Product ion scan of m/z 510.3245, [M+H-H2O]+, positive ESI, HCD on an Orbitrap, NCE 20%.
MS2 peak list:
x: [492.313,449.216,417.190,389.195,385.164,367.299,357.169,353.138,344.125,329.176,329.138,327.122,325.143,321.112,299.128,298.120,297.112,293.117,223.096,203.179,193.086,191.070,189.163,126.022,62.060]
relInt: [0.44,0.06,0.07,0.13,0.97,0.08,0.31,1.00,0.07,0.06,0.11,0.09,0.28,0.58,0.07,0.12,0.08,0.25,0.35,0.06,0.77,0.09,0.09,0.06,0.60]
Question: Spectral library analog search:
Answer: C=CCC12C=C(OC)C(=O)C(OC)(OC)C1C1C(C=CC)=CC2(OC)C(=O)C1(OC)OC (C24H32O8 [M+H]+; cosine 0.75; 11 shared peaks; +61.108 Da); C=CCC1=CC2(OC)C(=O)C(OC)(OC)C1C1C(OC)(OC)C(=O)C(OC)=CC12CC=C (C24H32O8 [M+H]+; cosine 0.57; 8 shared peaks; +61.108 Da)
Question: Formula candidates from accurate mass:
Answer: C26H51F2NO3S2 (-0.1 ppm), C20H45N7O9 (-0.2 ppm), C28H49NO6S (-0.5 ppm), C29H45N5O2S (-3.1 ppm); 56 CHNOPSFCl formulas within 5 ppm
Question: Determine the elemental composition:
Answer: C28H49NO6S
Question: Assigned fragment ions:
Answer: 492.313 C28H46NO4S+, 367.299 C26H39O+, 189.163 C14H21+
Question: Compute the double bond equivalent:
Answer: 5
